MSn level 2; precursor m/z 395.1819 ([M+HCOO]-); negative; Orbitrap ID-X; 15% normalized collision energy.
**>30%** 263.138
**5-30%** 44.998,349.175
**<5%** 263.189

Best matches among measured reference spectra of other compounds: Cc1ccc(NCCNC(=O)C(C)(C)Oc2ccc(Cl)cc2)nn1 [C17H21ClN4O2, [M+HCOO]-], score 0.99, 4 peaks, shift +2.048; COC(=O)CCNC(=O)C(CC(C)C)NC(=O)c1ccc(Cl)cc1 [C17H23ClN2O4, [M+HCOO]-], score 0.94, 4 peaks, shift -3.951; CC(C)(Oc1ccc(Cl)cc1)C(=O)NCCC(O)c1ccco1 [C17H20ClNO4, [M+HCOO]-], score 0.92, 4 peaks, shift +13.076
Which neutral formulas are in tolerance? C21H31ClS (+0.6 ppm), C18H26N2O5 (-1.4 ppm), C15H27FN2O6 (-4.6 ppm); 19 CHNOPSFCl formulas within 5 ppm
Top-ranked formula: C18H26N2O5
Formula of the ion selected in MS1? C19H27N2O7-
Can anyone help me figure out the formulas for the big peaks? 44.998 CHO2-
Which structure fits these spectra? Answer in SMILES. COC(=O)CCNC(=O)C(CC(C)C)NC(=O)c1ccc(OC)cc1
